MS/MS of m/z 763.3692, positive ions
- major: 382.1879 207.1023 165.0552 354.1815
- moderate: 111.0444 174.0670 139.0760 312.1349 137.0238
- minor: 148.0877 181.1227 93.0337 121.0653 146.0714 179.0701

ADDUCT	[2M+H]+
FORMULA	C20H23N5O3
SMILES	n1nncn1-c1ccc(C)c(NC(=O)c2ccc(OCCC)c(OCC)c2)c1
INSTRUMENT	Bruker timsTOF Pro 2
COLLISION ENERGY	stepped 20/40/60 eV
CCS	286.0
